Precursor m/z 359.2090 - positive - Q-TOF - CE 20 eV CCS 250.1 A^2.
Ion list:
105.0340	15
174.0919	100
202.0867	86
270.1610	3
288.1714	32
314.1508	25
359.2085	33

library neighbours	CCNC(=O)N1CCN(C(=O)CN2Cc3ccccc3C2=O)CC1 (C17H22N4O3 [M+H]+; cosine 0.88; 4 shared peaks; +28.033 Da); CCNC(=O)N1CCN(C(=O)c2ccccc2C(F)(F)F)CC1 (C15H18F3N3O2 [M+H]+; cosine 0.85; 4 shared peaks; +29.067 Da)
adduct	[M+H]+
neutral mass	358.2005
formula	C19H26N4O3
smiles	CCNC(=O)N1CCC(NC(=O)C2CCCN2C(=O)c2ccccc2)C1
